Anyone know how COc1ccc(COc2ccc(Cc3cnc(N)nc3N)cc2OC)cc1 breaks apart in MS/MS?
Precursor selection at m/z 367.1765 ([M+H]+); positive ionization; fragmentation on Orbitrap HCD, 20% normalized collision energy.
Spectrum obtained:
strong (>30%): 246.1113 367.1766 [C20H23N4O3+]
medium (5-30%): 245.1038 [C12H13N4O2+]
weak (<5%): 123.0665 [C5H7N4+]
